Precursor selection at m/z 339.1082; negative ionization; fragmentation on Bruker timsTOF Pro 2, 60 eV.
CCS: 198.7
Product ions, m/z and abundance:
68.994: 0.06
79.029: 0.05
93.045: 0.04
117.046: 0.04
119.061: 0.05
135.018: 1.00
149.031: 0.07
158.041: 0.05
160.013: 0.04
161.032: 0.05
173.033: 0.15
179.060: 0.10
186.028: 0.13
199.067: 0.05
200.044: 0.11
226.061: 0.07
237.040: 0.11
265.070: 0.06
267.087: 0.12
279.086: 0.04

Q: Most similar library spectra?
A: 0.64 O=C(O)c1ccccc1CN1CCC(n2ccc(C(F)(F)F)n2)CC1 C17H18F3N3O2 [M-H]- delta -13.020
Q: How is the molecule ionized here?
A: [M-H]-
Q: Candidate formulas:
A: C15H15F3N4O2 (+2.3 ppm), C17H21FO4S (+3.0 ppm), C10H21F4N2O4P (-6.0 ppm), C14H25FO4S2 (-6.9 ppm), C17H18F2O5 (+9.5 ppm); 76 CHNOPSFCl formulas within 10 ppm
Q: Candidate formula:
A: C15H15F3N4O2
Q: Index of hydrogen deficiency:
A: 9
Q: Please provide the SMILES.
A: CC(C)c1nc(C=Cc2cc(C(F)(F)F)nn2C)ncc1C(=O)O
